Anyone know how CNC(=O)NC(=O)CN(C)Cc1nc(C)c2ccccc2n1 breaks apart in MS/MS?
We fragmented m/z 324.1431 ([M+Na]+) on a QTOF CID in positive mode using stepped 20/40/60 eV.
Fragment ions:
#m/e	Intensity
116.0502	279
157.0774	189
159.0899	36
159.0934	57
200.1183	1000
250.0948	22
267.1235	22
293.1012	502
Collision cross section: 181.5
